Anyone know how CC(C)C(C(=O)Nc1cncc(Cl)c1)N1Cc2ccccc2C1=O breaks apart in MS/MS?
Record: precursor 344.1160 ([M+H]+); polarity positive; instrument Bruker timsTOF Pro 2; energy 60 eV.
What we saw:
#mass,height
134.060,100
146.060,37
116.050,30
188.108,14
91.054,14
132.045,6
119.049,5
89.039,3
160.076,2
Collision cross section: 186.5
